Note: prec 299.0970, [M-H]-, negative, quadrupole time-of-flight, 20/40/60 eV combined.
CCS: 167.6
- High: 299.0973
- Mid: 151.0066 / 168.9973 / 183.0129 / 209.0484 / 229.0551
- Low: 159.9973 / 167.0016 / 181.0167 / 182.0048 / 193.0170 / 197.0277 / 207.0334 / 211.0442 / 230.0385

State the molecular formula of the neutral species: C14H18ClFN2O2. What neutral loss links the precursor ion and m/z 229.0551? C4H6O. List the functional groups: amide; aniline nitrogen; benzene ring; morpholine; aryl fluoride; aryl chloride. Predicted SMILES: CCCC(=O)Nc1ccc(Cl)c(F)c1N1CCOCC1. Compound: N-[4-chloro-3-fluoro-2-(morpholin-4-yl)phenyl]butanamide.
